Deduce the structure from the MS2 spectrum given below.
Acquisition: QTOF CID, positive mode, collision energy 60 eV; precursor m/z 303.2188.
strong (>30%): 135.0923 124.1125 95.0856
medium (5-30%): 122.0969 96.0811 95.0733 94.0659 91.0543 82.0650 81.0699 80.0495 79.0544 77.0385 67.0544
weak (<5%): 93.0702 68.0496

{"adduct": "[M+H]+", "formula": "C17H26N4O", "smiles": "c1c(CNC(=O)C23CCCCC2NCC3)nn(C)c1C1CC1"}
